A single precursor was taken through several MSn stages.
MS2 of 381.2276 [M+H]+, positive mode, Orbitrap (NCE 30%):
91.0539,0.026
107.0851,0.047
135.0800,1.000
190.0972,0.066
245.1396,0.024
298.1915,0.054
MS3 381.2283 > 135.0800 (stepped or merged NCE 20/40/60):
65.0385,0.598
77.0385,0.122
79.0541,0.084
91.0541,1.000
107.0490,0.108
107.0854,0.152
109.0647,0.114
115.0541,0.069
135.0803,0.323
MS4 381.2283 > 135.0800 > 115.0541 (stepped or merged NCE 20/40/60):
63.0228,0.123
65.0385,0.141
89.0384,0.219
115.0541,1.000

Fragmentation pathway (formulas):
C22H29N4O2+ -(C13H18N4O)-> C9H11O+ -(H4O)-> C9H7+
- What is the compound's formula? C22H28N4O2
- Translate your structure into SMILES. c1cccc(CNC2CCN(c3ccc(C(=O)NC4CC4)cn3)C2)c1OCC
- Which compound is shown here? N-CYCLOPROPYL-6-(3-{[(2-ETHOXYPHENYL)METHYL]AMINO}PYRROLIDIN-1-YL)PYRIDINE-3-CARBOXAMIDE
